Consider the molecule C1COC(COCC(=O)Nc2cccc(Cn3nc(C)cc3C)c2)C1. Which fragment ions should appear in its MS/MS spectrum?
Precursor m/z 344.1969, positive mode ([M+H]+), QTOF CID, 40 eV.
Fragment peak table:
190.123 41
172.113 27
166.087 187
148.076 319
146.097 118
146.061 71
144.082 31
133.053 40
120.081 999
118.066 45
108.081 254
106.068 29
105.071 60
93.071 77
91.055 51
83.050 72
Collision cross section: 183.3
